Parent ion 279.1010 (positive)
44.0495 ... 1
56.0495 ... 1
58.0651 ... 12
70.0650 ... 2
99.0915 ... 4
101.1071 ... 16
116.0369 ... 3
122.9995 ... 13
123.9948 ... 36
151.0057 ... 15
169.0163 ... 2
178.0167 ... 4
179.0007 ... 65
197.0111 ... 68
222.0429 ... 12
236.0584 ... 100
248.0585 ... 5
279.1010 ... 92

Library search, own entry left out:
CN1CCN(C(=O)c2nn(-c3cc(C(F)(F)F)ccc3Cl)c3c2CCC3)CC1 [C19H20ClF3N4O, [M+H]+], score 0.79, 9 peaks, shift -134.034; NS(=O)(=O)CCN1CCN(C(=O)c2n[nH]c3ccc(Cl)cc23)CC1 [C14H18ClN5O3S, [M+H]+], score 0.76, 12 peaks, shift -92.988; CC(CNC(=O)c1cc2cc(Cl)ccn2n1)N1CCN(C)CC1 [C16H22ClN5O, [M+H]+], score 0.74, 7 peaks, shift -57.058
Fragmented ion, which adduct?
[M+H]+
Which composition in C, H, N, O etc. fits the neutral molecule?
C13H15ClN4O
Compound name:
5-chloro-3-(4-methylpiperazine-1-carbonyl)-1H-indazole
Structure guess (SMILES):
CN1CCN(C(=O)c2n[nH]c3ccc(Cl)cc23)CC1
MS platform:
Orbitrap ID-X
Which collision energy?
stepped or merged NCE 20/30/60
